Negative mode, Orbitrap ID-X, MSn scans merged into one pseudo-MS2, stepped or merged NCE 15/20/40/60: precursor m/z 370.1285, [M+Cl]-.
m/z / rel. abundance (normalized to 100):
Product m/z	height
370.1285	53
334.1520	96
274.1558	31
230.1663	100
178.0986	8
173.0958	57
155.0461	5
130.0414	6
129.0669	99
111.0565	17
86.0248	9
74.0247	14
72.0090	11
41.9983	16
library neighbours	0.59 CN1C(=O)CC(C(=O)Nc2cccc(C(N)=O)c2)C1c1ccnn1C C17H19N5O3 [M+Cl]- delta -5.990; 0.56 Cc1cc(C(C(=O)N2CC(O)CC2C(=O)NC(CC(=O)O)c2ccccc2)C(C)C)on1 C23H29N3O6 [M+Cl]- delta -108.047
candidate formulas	C13H23F2N5OS (-0.1 ppm), C15H21N5O4 (-0.8 ppm), C10H21F4N5O3 (+3.1 ppm); 16 CHNOPSFCl formulas within 5 ppm
formula	C15H21N5O4
diagnostic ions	41.9983 = cyanate
smiles	NC(=O)C1CN(C(=O)Nc2ccc(N3CCOCC3)nc2)CCO1
